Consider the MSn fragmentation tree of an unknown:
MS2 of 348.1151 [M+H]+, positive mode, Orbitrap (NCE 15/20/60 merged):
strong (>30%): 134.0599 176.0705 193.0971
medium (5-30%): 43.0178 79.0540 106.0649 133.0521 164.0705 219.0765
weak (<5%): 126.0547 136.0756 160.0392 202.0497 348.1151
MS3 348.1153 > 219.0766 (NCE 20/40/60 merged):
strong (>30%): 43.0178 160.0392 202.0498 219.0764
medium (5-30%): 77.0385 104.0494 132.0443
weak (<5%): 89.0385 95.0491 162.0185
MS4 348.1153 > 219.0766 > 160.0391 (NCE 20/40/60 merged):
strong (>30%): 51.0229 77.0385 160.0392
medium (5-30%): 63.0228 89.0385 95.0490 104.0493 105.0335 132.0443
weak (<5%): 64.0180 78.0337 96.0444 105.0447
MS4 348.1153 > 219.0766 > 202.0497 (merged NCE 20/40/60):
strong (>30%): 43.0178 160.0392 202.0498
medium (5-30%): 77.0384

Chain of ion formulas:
C17H16F2N3O3+ -(C6H5F2N)-> C11H11N2O3+ -(C2H5NO)-> C9H6NO2+
C17H16F2N3O3+ -(C6H5F2N)-> C11H11N2O3+ -(H3N)-> C11H8NO3+
1. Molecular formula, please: C17H15F2N3O3
2. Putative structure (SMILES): Cc1noc(C)c1-c1ccc(CNC(=O)Nc2c(F)cccc2F)o1
